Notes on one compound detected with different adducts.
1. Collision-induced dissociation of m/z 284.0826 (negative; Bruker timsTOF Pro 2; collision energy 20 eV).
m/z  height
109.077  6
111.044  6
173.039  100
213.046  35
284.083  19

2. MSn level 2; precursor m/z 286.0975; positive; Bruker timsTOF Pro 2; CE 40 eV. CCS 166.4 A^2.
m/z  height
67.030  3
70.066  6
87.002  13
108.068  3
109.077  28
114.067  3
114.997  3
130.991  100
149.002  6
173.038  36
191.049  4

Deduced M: 285.0899 from 284.0826 as [M-H]-; 285.0902 from 286.0975 as [M+H]+.
1. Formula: C10H15N5O3S
2. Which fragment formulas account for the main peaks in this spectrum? from the [M+H]+ precursor, 173.038 C6H9N2O2S+, 130.991 C3H3N2O2S+, 109.077 C6H9N2+, 87.002 C2H3N2S+, 67.030 C3H3N2+
3. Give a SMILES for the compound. CCc1nc(NS(=O)(=O)c2cn(C(C)C)cn2)no1
4. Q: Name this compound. N-(5-ethyl-1,2,4-oxadiazol-3-yl)-1-(propan-2-yl)-1H-imidazole-4-sulfonamide
